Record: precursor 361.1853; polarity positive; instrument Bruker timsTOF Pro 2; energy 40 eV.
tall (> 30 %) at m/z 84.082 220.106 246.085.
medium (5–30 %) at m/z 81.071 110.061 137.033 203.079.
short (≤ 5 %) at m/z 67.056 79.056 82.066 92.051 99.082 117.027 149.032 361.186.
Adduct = [M+H]+
Precursor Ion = C16H24F3N4O2+
Diagnostic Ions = 84.082 = tetrahydropyridinium (piperidine type)
Formula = C16H23F3N4O2
Rdbe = 6
Smiles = O=C(NC1CCCOCC1)N1CCC(n2ccc(C(F)(F)F)n2)CC1
